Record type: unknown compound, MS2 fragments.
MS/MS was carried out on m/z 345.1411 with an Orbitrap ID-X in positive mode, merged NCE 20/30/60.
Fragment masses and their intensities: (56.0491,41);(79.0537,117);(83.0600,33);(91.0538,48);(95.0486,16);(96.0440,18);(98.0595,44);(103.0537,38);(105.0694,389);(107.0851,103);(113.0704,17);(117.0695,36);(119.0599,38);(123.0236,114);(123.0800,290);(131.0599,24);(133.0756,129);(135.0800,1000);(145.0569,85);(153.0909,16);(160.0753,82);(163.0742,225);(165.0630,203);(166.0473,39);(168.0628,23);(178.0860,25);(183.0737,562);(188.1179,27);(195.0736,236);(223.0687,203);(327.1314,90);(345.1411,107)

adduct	[M+H]+
formula	C16H19F3N2O3
groups	amide; alcohol; benzene ring; trifluoromethyl
smiles	CCC1=NN(C(=O)COc2cc(C)cc(C)c2)C(O)(C(F)(F)F)C1
